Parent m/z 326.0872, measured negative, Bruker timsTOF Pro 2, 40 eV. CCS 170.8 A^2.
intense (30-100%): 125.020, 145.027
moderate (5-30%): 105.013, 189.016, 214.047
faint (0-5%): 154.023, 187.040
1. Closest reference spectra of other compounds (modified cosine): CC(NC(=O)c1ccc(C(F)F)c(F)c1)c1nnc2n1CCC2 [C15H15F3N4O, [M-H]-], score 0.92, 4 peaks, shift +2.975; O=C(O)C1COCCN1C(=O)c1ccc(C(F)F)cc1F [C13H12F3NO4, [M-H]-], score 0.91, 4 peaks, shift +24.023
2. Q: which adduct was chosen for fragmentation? [M-H]-
3. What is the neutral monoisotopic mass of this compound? 327.0943
4. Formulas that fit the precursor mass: C13H12F3N5O2 (+0.5 ppm), C11H17N7OS2 (+2.7 ppm), C12H17ClF3N3O2 (-5.1 ppm); 61 CHNOPSFCl formulas within 10 ppm
5. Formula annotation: C13H12F3N5O2
6. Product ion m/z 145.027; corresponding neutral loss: C6H7N5O2
7. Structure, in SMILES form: O=C(c1ccc(C(F)F)c(F)c1)N1CCOCC1c1nnn[nH]1
